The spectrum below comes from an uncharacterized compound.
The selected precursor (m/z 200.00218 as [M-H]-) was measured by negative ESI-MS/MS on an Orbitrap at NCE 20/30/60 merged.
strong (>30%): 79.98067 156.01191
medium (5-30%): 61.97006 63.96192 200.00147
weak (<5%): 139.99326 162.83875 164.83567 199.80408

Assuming [M-H]-, subtracting the adduct gives 200.00218 + 1.0073 = 201.0095 Da for the neutral.
The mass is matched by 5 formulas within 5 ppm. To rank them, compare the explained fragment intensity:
C7H7NO4S -0.6 ppm, 99%
C5H9F2NOS2 +0.5 ppm, 12%
C10H4ClN3 +0.4 ppm, 0%
m/z 156.01191 fits C6H6NO2S- from C7H7NO4S but has no sub-formula in C5H9F2NOS2.
Top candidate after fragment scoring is C7H7NO4S at -0.6 ppm with RDBE 5.
MS2 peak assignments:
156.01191 C6H6NO2S-, loss of carbon dioxide (CO2)
79.98067 H2NO2S-, loss of C7H4O2
63.96192 O2S-, loss of C7H6NO2
61.97006 NOS-, loss of C7H6O3
Substructures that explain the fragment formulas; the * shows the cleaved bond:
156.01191 *c1ccc(S(N)(=O)=O)cc1
79.98067 *S(N)(=O)=O
Identified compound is 4-Sulfamoylbenzoic acid; C7H7NO4S; NS(=O)(=O)c1ccc(C(=O)O)cc1
